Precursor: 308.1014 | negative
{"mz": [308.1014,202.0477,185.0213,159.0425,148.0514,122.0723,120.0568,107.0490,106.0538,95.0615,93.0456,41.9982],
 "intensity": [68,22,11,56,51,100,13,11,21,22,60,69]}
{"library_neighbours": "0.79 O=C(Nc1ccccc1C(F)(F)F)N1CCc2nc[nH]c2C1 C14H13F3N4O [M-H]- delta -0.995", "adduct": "[M-H]-", "neutral_mass": "309.1089", "formula": "C15H14F3N3O", "fragments": "122.0723 C6H8N3-; 93.0456 C5H5N2-; 41.9982 CNO-", "groups": "amide, benzene ring, imidazole, trifluoromethyl", "smiles": "O=C(Cc1cccc(C(F)(F)F)c1)N1CCc2nc[nH]c2C1", "name": "1-{1H,4H,5H,6H,7H-IMIDAZO[4,5-C]PYRIDIN-5-YL}-2-[3-(TRIFLUOROMETHYL)PHENYL]ETHAN-1-ONE", "instrument": "Orbitrap ID-X, MSn scans merged into one pseudo-MS2", "collision_energy": "NCE 20/30/40/60 merged"}
